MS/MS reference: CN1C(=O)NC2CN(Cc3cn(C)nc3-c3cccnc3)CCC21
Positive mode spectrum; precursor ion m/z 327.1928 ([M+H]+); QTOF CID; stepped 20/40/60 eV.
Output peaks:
large, > 30 %: 172.0879 [C10H10N3+] 327.1936 [C17H23N6O+] | medium, 5–30 %: 105.0454 [C6H5N2+] 131.0610 [C8H7N2+] 143.0613 [C9H7N2+] 145.0767 157.0642 | small, ≤ 5 %: 104.0500 [C7H6N+] 117.0552 142.0534 [C9H6N2+] 155.0611 [C10H7N2+]
